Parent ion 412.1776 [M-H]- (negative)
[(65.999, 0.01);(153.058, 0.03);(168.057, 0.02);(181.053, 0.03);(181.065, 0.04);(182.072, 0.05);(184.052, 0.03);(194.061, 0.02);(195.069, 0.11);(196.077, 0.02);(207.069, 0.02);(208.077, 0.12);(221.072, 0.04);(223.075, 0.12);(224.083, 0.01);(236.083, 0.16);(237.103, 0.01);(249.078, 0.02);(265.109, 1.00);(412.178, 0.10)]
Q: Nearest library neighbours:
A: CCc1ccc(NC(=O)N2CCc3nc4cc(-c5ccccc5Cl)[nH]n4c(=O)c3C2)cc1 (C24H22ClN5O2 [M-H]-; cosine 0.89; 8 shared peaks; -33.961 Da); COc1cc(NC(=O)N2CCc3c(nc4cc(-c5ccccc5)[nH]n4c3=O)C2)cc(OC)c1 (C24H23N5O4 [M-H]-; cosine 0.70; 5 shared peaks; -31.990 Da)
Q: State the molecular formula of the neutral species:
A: C24H23N5O2
Q: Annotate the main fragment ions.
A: 265.109 C15H13N4O-; 236.083 C14H10N3O-; 223.075 C13H9N3O-
Q: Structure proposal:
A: CCc1cccc(NC(=O)N2CCc3nc4cc(-c5ccccc5)[nH]n4c(=O)c3C2)c1
Q: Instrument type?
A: Orbitrap ID-X, MSn scans merged into one pseudo-MS2
Q: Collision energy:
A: stepped or merged NCE 20/30/40/60
